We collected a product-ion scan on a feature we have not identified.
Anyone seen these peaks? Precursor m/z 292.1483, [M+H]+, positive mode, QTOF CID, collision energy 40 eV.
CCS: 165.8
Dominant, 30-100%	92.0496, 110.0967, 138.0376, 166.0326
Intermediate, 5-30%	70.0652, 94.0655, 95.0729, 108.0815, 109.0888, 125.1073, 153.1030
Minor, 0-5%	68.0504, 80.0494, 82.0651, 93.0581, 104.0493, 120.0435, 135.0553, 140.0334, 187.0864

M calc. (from [M+H]+): 292.1483 - 1.0073 = 291.1410 Da
The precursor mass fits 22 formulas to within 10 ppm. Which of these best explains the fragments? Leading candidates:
C15H21N3OS +1.7 ppm, 98%
C12H22FN3O2S -2.2 ppm, 84%
C12H19F2N3O3 +5.4 ppm, 96%
C8H18FN9S +7.0 ppm, 82%
Top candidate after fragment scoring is C15H21N3OS at +1.7 ppm with RDBE 7.
Breaking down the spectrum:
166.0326 C8H8NOS+, loss of C7H14N2
153.1030 C8H13N2O+, loss of C7H9NS
138.0376 C7H8NS+, loss of C8H14N2O
110.0967 C7H12N+, loss of C8H10N2OS
109.0888 C7H11N+, loss of C8H11N2OS
108.0815 C7H10N+, loss of C8H12N2OS
92.0496 C6H6N+, loss of C9H16N2OS
Pieces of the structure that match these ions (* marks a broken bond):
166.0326 *C(=O)c1ncccc1CSC
153.1030 *C(=O)NC1CCN(C2CC2)C1
138.0376 *c1ncccc1CSC
110.0967 *C1CCN(C2CC2)C1
Candidate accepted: CSCc1cccnc1C(=O)NC1CCN(C2CC2)C1, C15H21N3OS.
The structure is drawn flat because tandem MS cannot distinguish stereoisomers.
